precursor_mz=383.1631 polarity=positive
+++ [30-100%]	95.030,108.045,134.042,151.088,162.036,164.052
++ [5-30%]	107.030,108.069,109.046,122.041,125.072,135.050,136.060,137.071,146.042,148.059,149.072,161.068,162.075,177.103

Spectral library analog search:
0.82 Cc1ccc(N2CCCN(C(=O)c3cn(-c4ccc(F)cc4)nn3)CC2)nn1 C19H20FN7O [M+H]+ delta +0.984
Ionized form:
[M+H]+
Possible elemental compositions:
C19H19FN6O2 (+1.2 ppm), C12H27N6O4PS (+1.6 ppm), C17H18F4N6 (+7.6 ppm), C16H29ClFN2O3P (-7.9 ppm); 107 CHNOPSFCl formulas within 10 ppm
Predicted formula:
C19H19FN6O2
Exercise: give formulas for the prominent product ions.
137.071 C7H9N2O+, 109.046 C7H6F+, 95.030 C6H4F+
Structure, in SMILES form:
COc1ccnc(N2CCN(C(=O)c3cn(-c4ccc(F)cc4)nn3)CC2)c1
Instrument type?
Bruker timsTOF Pro 2
Energy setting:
60 eV
Collision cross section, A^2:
191.2
